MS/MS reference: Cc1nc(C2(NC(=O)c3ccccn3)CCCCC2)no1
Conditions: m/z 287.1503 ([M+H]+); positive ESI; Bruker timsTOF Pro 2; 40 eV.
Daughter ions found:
78.034(100%) C5H4N+
79.055(28%) C6H7+
81.070(53%) C6H9+
106.029(90%) C6H4NO+
123.056(36%) C6H7N2O+
123.092(96%) C7H11N2+
185.108(18%) C12H13N2+
189.055(25%)
